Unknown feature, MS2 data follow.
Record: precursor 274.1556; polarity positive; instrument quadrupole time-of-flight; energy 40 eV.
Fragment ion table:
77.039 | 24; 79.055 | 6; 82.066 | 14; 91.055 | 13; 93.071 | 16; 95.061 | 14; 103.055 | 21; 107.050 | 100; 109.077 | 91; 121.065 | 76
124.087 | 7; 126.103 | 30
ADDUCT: [M+H]+
FORMULA: C15H19N3O2
GROUPS: amide, phenol, benzene ring, pyrazole
SMILES: CCc1c(NC(=O)CCc2cccc(O)c2)cnn1C
